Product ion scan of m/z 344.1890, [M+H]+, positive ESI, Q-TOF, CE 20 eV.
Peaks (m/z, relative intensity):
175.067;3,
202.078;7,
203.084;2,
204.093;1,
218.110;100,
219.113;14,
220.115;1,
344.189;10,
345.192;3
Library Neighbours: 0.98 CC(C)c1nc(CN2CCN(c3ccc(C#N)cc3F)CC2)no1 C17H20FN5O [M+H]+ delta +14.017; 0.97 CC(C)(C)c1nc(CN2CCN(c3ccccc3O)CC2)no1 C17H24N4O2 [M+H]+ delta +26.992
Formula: C18H22FN5O
Fragments: 218.110 C12H13FN3+, 202.078 C11H9FN3+
Name: 3-fluoro-4-(4-{[5-(2-methylpropyl)-1,2,4-oxadiazol-3-yl]methyl}piperazin-1-yl)benzonitrile
Smiles: C(#N)c1ccc(N2CCN(Cc3noc(CC(C)C)n3)CC2)c(F)c1
